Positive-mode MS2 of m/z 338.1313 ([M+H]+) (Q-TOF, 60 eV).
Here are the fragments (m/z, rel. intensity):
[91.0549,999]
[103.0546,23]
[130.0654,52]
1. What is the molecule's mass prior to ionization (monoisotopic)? 337.1227
2. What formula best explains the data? C19H16FN3O2
3. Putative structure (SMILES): O=C(c1ccn(Cc2ccccc2)n1)N1CCOc2ccc(F)cc21
